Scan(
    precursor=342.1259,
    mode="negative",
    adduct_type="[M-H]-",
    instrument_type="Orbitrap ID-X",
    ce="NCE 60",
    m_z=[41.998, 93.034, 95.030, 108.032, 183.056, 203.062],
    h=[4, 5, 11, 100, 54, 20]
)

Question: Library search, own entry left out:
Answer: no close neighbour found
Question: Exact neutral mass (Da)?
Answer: 343.1332
Question: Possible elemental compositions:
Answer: C18H18FN3O3 (-0.1 ppm), C12H26ClN3O4S (-0.2 ppm), C19H22NO3P (-1.6 ppm), C14H22F4NO2P (+2.2 ppm), C18H21ClF3N (+5.0 ppm); 32 CHNOPSFCl formulas within 5 ppm
Question: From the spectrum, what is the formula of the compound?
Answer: C18H18FN3O3
Question: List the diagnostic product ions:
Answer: 41.998 = cyanate
Question: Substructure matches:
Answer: amide, lactam, benzene ring, pyridine, aryl fluoride
Question: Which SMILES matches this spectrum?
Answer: O=C(CC1CCCC(=O)N1)Nc1ccc(Oc2ccccc2F)nc1
